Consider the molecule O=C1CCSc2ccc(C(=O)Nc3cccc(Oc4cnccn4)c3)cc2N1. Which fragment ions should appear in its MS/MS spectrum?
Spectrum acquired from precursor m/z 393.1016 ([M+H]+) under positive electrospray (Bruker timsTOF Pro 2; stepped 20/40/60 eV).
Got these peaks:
393.1020 [100] = C20H17N4O3S+
206.0277 [62] = C10H8NO2S+
152.0174 [40] = C7H6NOS+
339.0918 [26] = C17H15N4O2S+
124.0222 [14] = C6H6NS+
375.0919 [14] = C20H15N4O2S+
321.0809 [12] = C17H13N4OS+
178.0329 [12] = C9H8NOS+
